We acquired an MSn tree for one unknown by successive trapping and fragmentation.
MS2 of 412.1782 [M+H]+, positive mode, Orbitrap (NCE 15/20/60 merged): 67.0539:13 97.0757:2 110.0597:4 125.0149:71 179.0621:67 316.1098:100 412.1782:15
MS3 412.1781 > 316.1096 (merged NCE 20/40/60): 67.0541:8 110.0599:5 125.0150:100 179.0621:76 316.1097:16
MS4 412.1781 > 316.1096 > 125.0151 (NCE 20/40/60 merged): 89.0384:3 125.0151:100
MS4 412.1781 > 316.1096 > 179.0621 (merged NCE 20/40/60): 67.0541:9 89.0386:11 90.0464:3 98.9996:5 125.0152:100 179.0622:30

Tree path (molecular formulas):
C23H27ClN3O2+ -(C5H8N2)-> C18H19ClNO2+ -(C11H13NO2)-> C7H6Cl+
C23H27ClN3O2+ -(C5H8N2)-> C18H19ClNO2+ -(C7H7NO2)-> C11H12Cl+
{"formula": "C23H26ClN3O2", "smiles": "Cc1cc(C)n(C(CNC(=O)C2(c3ccc(Cl)cc3)CCCC2)c2ccco2)n1"}
